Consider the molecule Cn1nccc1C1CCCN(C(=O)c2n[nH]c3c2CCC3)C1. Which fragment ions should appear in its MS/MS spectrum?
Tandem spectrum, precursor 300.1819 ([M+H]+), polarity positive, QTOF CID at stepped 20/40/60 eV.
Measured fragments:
- [77.0390,9]
- [95.0612,4] <C5H7N2+>
- [135.0564,100] <C7H7N2O+>
- [137.1083,3] <C8H13N2+>
- [149.1080,4] <C9H13N2+>
- [166.1348,16] <C9H16N3+>
- [282.1698,4] <C16H20N5+>
- [300.1824,56] <C16H22N5O+>
